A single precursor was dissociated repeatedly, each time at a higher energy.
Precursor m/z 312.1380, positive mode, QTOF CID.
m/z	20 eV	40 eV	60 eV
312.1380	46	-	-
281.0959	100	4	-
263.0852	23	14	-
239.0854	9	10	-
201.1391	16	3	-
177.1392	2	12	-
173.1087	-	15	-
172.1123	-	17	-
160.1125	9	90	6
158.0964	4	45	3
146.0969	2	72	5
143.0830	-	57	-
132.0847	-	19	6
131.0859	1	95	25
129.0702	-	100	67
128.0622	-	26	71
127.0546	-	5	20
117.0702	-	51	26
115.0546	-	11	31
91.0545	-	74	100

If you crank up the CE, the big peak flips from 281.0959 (C13H17N2O3S+) to 91.0545 (C7H7+).
Precursor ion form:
[M+H]+
Propose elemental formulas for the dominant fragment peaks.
281.0959 C13H17N2O3S+, 263.0852 C13H15N2O2S+, 239.0854 C11H15N2O2S+, 201.1391 C13H17N2+, 177.1392 C11H17N2+, 173.1087 C11H13N2+, 172.1123 C12H14N+, 160.1125 C11H14N+
Proposed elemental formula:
C14H21N3O3S
SMILES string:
CNS(=O)(=O)CC(=O)N1CC(CN)C(c2ccccc2)C1
